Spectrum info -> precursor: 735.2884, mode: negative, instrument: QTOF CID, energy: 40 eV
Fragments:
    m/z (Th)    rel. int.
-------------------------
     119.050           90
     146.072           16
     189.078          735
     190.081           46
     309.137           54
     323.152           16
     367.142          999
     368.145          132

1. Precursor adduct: [2M-H]-
2. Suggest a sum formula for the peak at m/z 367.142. C19H19N4O4-
3. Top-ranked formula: C19H20N4O4
4. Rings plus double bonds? 12
5. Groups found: carboxylic acid, amide, benzene ring, pyrazole, pyrimidine
6. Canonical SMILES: Cc1cc2ncc(C(=O)NC(C)c3ccc(OCC(=O)O)cc3)c(C)n2n1
7. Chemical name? 2-{4-[1-({2,7-dimethylpyrazolo[1,5-a]pyrimidin-6-yl}formamido)ethyl]phenoxy}acetic acid
